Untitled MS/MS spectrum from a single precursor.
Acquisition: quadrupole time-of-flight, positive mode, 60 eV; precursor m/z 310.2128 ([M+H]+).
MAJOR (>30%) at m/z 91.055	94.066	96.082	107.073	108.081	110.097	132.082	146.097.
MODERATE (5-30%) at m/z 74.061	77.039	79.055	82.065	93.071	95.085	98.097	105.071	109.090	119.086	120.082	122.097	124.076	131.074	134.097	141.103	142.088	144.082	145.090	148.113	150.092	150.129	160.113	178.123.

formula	C16H27N3O3
smiles	CC(=O)N1CC(NC(=O)C2CCOC2C2CCN(C)CC2)C1
name	(2R,3S)-N-(1-acetylazetidin-3-yl)-2-(1-methylpiperidin-4-yl)oxolane-3-carboxamide
